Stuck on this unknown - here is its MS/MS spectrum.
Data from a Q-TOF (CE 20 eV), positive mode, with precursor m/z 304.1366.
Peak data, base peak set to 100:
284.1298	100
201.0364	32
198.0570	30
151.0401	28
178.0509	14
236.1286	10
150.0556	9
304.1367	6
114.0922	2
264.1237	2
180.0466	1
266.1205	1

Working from [M+H]+: M = 304.1366 - 1.0073 = 303.1293 Da.
Within 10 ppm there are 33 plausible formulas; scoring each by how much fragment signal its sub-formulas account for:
C7H19F2N7O2S +1.4 ppm, 100%
C14H19F2NO4 +3.7 ppm, 99%
C17H18FNO3 +7.4 ppm, 99%
Spectrum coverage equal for C14H19F2NO4 and C7H19F2N7O2S. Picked C14H19F2NO4, +3.7 ppm, RDBE 5.
Fragment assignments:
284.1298 C14H19FNO4+, loss of hydrogen fluoride (FH)
236.1286 C13H18NO3+, loss of CH2F2O
201.0364 C9H7F2O3+, loss of C5H13NO
Final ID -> COc1cccc(C(=O)NC(CO)C(C)C)c1OC(F)F | C14H19F2NO4
The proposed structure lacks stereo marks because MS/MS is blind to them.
